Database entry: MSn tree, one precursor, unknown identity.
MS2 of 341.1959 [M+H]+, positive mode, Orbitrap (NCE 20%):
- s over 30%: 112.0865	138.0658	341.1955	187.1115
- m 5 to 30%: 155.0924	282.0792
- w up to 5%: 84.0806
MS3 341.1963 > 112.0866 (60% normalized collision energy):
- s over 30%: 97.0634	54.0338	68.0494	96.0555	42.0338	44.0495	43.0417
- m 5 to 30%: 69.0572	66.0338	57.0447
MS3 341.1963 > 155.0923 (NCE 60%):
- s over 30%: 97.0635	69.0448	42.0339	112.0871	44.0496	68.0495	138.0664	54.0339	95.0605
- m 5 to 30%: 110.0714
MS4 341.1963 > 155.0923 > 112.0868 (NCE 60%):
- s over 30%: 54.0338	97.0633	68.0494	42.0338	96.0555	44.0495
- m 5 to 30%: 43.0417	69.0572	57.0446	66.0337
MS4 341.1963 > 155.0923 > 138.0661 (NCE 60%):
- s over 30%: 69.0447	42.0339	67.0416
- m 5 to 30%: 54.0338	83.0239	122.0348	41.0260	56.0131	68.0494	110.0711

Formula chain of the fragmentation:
C19H25N4O2+ -(C14H15NO2)-> C5H10N3+
C19H25N4O2+ -(C13H14O)-> C6H11N4O+ -(CHNO)-> C5H10N3+
C19H25N4O2+ -(C13H14O)-> C6H11N4O+ -(H3N)-> C6H8N3O+
{"formula": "C19H24N4O2", "smiles": "Cc1cc(NC(=O)NC2CC3(CCCC3)Oc3ccccc32)n(C)n1"}
